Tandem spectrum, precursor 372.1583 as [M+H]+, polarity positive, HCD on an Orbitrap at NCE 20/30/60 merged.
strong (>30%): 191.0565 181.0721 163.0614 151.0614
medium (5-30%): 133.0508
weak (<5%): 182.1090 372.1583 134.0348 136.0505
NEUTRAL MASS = 371.1506
PRECURSOR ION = C17H19FN7O2+
FRAGMENTS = 191.0565 C8H7N4O2+; 163.0614 C7H7N4O+; 151.0614 C6H7N4O+
FORMULA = C17H18FN7O2
RDBE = 12
GROUPS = amide; aniline nitrogen; pyridine; piperazine; pyrazole; pyrimidine; aryl fluoride
SMILES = Cn1ncc2c(=O)n(CC(=O)N3CCN(c4cncc(F)c4)CC3)cnc21
